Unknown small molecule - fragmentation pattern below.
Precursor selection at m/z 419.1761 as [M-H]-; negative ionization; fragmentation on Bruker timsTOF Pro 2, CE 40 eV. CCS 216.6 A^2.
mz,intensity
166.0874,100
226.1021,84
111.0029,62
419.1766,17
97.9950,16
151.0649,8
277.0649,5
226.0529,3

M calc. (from [M-H]-): 419.1761 + 1.0073 = 420.1834 Da
Accurate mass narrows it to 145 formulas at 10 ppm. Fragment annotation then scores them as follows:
C18H22F2N8O2 0.0 ppm, 100%
C20H28N4O4S +0.6 ppm, 100%
C13H28N10O2S2 -1.0 ppm, 100%
C18H30F2N4OS2 +1.1 ppm, 100%
C19H30ClFN2O5 +1.5 ppm, 100%
In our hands C20H28N4O4S and C18H22F2N8O2 covered the product ions equally; we went with C20H28N4O4S (+0.6 ppm, RDBE 9).
Peak-by-peak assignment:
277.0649 C13H13N2O3S-, loss of C7H14N2O
226.1021 C10H16N3OS-, loss of C10H11NO3
166.0874 C9H12NO2-, loss of C11H15N3O2S
111.0029 C4H3N2S-, loss of C16H24N2O4
97.9950 C3H2N2S-, loss of C17H25N2O4
The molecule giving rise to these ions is CCc1[nH]c(C(=O)Nc2nc(CN3CC(C)OC(C)C3)cs2)c(C)c1C(=O)OC (C20H28N4O4S).
